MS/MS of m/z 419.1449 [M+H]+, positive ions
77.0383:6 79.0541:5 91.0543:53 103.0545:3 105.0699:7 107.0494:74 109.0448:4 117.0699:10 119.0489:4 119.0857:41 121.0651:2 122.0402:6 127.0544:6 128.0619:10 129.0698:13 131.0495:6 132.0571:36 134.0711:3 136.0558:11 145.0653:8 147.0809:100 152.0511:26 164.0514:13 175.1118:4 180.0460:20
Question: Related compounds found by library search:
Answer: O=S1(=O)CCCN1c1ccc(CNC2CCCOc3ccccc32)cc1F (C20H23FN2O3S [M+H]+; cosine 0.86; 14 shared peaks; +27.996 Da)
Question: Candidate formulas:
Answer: C21H23FN2O4S (+3.3 ppm), C17H27F4O3PS (+5.2 ppm), C19H31O4PS2 (-6.0 ppm), C18H23N6O2PS (+8.5 ppm); 201 CHNOPSFCl formulas within 10 ppm
Question: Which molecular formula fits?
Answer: C21H23FN2O4S
Question: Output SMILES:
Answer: CCOc1ccc(C2CCCN2S(=O)(=O)c2cc3c(cc2F)NC(=O)CC3)cc1
Question: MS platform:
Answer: Bruker timsTOF Pro 2
Question: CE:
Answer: 60 eV
Question: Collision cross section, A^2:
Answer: 188.8
